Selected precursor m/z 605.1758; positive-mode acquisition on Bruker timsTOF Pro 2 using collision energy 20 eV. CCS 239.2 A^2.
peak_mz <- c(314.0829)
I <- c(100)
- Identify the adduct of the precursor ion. [2M+Na]+
- neutral_monoisotopic_mass: 291.0929
- Provide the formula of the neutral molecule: C15H17NO3S
